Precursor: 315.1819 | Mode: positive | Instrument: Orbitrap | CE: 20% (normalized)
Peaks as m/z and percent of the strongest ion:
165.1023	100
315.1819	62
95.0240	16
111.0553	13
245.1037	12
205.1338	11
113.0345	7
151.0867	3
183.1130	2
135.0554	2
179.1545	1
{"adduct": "[M+H]+", "formula": "C17H22N4O2", "smiles": "CCC(CC)n1nccc1C(=O)N1CC(C)Oc2ncccc21"}
